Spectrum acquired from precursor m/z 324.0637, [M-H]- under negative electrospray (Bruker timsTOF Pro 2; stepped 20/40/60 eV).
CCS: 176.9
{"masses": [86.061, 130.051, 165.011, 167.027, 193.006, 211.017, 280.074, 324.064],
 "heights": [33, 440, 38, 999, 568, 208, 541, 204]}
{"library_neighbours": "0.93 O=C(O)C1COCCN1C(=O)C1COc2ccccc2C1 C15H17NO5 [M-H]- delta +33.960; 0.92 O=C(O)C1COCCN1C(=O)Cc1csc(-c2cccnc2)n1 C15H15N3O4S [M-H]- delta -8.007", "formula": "C15H16ClNO5", "fragments": "280.074 C14H15ClNO3-, 193.006 C10H6ClO2-, 167.027 C9H8ClO-", "neutral_losses": "CO2 (carbon dioxide) to 280.074", "groups": "carboxylic acid; amide; benzene ring; morpholine; aryl chloride", "smiles": "O=C(O)C1COCCN1C(=O)C1COc2ccc(Cl)cc2C1"}
